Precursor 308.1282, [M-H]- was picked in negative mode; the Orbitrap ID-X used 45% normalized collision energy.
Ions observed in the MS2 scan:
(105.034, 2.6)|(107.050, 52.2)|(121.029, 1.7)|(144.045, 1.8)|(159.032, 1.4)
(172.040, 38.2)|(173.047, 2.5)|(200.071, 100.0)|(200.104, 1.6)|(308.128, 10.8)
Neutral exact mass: 309.1365. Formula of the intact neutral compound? C19H19NO3. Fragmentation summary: 200.071 C12H10NO2-, 172.040 C10H6NO2-, 107.050 C7H7O-. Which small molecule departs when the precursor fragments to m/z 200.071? C7H8O. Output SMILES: O=c1c(CCCOCc2ccccc2)c(O)[nH]c2ccccc12.
